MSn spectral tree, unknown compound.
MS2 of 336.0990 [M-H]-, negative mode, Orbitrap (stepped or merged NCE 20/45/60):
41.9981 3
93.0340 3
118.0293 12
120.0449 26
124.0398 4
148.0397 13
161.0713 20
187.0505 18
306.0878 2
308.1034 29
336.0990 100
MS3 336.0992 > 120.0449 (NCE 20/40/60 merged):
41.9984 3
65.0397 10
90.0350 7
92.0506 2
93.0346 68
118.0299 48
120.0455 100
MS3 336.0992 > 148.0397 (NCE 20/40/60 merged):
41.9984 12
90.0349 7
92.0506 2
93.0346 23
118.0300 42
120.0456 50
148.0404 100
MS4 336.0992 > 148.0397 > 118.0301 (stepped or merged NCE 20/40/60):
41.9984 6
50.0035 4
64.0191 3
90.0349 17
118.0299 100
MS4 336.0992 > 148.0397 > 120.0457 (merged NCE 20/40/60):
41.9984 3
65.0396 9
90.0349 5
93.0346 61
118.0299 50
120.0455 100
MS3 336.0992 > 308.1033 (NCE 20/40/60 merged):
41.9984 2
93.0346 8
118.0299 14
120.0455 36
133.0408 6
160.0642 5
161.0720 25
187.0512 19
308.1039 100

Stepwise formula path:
C18H14N3O4- -(C11H8N2O3)-> C7H6NO-
C18H14N3O4- -(C10H8N2O2)-> C8H6NO2- -(CH2O)-> C7H4NO-
C18H14N3O4- -(C10H8N2O2)-> C8H6NO2- -(CO)-> C7H6NO-
C18H14N3O4- -(CO)-> C17H14N3O3-
Question: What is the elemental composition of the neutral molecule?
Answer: C18H15N3O4
Question: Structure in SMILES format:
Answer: O=C1CCc2cc(NC(=O)c3ccc4c(c3)OCC(=O)N4)ccc2N1
